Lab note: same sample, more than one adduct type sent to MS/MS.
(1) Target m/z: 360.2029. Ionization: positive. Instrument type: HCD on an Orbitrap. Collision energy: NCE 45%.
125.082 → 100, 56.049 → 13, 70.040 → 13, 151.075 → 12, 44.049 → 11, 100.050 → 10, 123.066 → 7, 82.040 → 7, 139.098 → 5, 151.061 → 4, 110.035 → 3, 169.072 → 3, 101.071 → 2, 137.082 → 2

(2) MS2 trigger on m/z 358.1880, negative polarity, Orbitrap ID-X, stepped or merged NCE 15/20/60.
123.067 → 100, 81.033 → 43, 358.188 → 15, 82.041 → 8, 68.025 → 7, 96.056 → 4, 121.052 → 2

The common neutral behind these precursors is 359.1956 from 360.2029 as [M+H]+, 359.1953 from 358.1880 as [M-H]-.
Formula	C18H25N5O3
Fragments	from the [M-H]- precursor, 123.067 C5H7N4-, 82.041 C3H4N3-, 81.033 C3H3N3-, 68.025 C2H2N3-
Smiles	COc1ccc(CC(C)CNC(=O)N2CCn3cnnc3C2)cc1OC
